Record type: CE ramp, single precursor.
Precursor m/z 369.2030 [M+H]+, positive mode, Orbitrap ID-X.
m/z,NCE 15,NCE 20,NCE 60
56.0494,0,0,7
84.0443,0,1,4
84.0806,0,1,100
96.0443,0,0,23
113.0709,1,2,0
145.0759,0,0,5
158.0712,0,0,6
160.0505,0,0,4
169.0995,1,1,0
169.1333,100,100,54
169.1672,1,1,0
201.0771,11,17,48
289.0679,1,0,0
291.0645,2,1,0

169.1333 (C9H17N2O+) rules the low-energy spectrum, and 84.0806 (C5H10N+) rules the high-energy one.
- Assign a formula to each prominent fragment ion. 201.0771 C10H9N4O+, 169.1333 C9H17N2O+, 96.0443 C5H6NO+, 84.0806 C5H10N+
- Which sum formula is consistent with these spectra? C19H24N6O2
- Structure, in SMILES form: C1CCC(=O)N1C1CCCN(C(=O)Nc2cc(C)nn2-c2ccccn2)C1
